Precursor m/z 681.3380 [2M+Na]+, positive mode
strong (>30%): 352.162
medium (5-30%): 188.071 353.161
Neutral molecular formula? C18H23N3O3. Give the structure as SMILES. CCn1nc(C(C)C)cc1C(=O)N1CCOc2ccc(OC)cc21. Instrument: Bruker timsTOF Pro 2. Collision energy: 40 eV. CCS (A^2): 263.8.
